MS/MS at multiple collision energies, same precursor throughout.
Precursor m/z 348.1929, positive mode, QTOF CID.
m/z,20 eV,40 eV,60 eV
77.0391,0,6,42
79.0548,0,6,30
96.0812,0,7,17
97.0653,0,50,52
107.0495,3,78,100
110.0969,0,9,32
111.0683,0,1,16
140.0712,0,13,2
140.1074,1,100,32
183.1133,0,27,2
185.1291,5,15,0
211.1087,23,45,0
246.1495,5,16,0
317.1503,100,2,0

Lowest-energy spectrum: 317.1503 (C17H21N2O4+) on top. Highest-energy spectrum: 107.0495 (C7H7O+) on top.
{"adduct": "[M+H]+", "fragments": "317.1503 C17H21N2O4+, 246.1495 C15H20NO2+, 211.1087 C10H15N2O3+, 185.1291 C9H17N2O2+, 183.1133 C9H15N2O2+, 140.1074 C8H14NO+, 140.0712 C7H10NO2+, 111.0683 C6H9NO+", "formula": "C18H25N3O4", "smiles": "CNC(=O)NC(=O)C(C)N1Cc2ccccc2OC2(CCOCC2)C1"}
